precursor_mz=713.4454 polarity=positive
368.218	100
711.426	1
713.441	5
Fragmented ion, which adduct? [2M+Na]+
Predicted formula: C17H27N7O
Fragmentation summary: 368.218 C17H27N7NaO+
What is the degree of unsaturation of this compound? 8
Instrument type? Bruker timsTOF Pro 2
Which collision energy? 20 eV
CCS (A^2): 262.3
